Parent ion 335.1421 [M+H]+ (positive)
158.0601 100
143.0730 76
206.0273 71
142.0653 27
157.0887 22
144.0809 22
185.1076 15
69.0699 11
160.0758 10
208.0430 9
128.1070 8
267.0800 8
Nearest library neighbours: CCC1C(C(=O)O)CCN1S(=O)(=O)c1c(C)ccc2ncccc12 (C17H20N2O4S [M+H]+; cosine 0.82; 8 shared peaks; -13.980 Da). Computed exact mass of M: 334.1351. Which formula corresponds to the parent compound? C17H22N2O3S. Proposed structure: CCC1(C)COCCN1S(=O)(=O)c1c(C)ccc2ncccc12. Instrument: Orbitrap ID-X. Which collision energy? 45% (normalized).
